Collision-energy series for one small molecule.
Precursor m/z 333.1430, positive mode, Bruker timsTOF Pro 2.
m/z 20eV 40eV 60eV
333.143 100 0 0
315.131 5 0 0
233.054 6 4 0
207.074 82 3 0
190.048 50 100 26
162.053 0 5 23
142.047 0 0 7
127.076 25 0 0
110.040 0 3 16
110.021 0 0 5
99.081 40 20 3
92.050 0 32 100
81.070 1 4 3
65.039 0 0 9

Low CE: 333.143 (C15H20F3N2O3+) most intense. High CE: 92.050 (C6H6N+) most intense.
{"adduct": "[M+H]+", "fragments": "207.074 C8H10F3N2O+; 190.048 C8H7F3NO+; 162.053 C7H7F3N+; 127.076 C7H11O2+; 99.081 C6H11O+; 92.050 C6H6N+", "formula": "C15H19F3N2O3", "smiles": "CC1OCCCC1C(=O)NCc1cccnc1OCC(F)(F)F"}
